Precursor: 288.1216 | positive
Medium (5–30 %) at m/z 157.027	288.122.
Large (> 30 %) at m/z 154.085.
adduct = [M+Na]+
neutral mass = 265.1314
candidate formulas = C11H20FNO5 (-0.6 ppm), C14H19NO4 (+3.7 ppm), C15H20FNS (+8.8 ppm); 14 CHNOPSFCl formulas within 10 ppm
formula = C14H19NO4
fragments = 157.027 C8H6NaO2+; 154.085 C6H13NNaO2+
name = (tert-butylcarbamoyl)methyl 2-hydroxy-4-methylbenzoate
smiles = Cc1ccc(C(=O)OCC(=O)NC(C)(C)C)c(O)c1
instrument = Bruker timsTOF Pro 2
collision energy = 20 eV
ccs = 172.9
